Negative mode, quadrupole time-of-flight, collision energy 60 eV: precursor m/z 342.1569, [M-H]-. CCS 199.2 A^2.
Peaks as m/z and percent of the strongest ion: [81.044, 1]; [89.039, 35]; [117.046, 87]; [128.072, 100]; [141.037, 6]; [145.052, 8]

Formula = C17H21N5O3
Smiles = CC1(C(=O)O)CCN(C(=O)CCCn2nnc(-c3ccccc3)n2)C1
